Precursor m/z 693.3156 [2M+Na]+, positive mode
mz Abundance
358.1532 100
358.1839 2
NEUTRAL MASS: 335.1634
FORMULA: C20H21N3O2
PRECURSOR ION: C40H42N6NaO4+
FRAGMENTS: 358.1532 C20H21N3NaO2+
INSTRUMENT: Bruker timsTOF Pro 2
COLLISION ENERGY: 60 eV
CCS: 250.6
